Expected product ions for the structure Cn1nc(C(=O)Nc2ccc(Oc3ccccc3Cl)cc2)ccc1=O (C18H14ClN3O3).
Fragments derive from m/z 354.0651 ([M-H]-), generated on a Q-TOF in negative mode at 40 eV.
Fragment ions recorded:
# mass/charge, Abundance
109.0402, 999
134.0227, 198
243.0648, 231
354.0652, 69
Collision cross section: 193.7
